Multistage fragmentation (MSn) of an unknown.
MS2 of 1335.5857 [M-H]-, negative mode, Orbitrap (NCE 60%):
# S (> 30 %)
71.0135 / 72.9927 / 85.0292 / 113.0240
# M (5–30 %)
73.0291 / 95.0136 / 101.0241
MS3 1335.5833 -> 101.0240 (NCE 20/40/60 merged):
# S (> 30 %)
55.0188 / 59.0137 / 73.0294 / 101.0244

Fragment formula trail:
C62H95O31- -(C58H90O28)-> C4H5O3-
Question: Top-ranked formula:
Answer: C62H96O31
Question: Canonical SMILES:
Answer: CC(=O)OC1C(C)OC(OC(=O)C23CCC(C)(C)CC2C2=CCC4C5(C)CC(O)C(OC6OC(C(=O)O)C(O)C(O)C6O)C(C)(C(=O)O)C5CCC4(C)C2(C)CC3)C(OC2OC(C)C(O)C(OC3OC(CO)C(O)C(O)C3O)C2O)C1OC1OC(CO)C(O)C(O)C1O
Question: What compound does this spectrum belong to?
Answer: Herniariasaponin 3
Question: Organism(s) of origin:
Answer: Herniaria glabra
